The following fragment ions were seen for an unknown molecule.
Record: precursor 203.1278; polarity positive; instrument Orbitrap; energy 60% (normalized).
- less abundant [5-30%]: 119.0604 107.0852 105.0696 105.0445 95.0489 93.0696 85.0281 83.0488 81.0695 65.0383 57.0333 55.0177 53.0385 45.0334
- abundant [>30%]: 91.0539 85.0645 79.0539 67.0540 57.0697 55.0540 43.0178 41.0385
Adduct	[M+H]+
Formula	C10H18O4
Smiles	CC(O)CCC(O)CC1CCC(=O)O1
